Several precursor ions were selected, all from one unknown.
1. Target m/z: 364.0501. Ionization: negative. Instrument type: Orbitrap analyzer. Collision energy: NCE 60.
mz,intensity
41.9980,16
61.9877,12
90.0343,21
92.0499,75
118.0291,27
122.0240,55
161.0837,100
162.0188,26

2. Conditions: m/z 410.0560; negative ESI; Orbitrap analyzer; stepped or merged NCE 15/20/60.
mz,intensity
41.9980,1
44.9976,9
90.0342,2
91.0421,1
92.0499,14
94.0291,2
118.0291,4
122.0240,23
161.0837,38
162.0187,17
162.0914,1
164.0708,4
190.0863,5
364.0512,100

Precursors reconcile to 365.0574 from 364.0501 as [M-H]-; 365.0578 from 410.0560 as [M+HCOO]-.
1. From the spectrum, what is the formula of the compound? C18H17Cl2NO3
2. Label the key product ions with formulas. from the [M+HCOO]- precursor, 190.0863 C11H12NO2-; 162.0187 C8H4NO3-; 161.0837 C10H11NO-; 92.0499 C6H6N-; 44.9976 CHO2-
3. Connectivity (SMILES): c1cc(NC(=O)C(C)C)cc(C(=O)OCc2ccc(Cl)c(Cl)c2)c1
